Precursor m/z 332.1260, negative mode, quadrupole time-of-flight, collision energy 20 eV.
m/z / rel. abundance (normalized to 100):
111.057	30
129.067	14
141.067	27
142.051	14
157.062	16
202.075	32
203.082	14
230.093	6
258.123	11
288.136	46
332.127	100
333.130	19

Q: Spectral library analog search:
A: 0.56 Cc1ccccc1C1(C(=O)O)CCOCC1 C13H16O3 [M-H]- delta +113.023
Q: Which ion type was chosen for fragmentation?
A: [M-H]-
Q: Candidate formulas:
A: C12H26F2NO3PS (-1.9 ppm), C16H19N3O5 (+2.4 ppm), C11H20ClF4N5 (-3.2 ppm); 54 CHNOPSFCl formulas within 10 ppm
Q: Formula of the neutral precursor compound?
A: C16H19N3O5
Q: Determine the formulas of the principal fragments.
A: 288.136 C15H18N3O3-; 258.123 C14H16N3O2-; 230.093 C12H12N3O2-; 202.075 C11H10N2O2-; 142.051 C6H8NO3-
Q: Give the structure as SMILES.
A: o1nc(-c2ccc(C)c(OC)c2)nc1CN1CCOCC1C(=O)O
